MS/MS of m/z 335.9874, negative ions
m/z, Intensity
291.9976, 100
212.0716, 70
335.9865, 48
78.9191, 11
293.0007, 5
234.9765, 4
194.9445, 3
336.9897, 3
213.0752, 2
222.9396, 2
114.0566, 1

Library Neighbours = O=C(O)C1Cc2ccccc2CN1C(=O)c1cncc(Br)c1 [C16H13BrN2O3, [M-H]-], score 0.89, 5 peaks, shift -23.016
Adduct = [M-H]-
Formula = C14H12BrNO4
Diagnostic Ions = 78.9191 = bromide
Groups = carboxylic acid; amide; benzene ring; pyrrolidine; furan; aryl bromide
Smiles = C(=O)(c1cc2cccc(Br)c2o1)N1CCCC1C(=O)O
Instrument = Bruker timsTOF Pro 2
Collision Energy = 20 eV
Ccs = 172.6
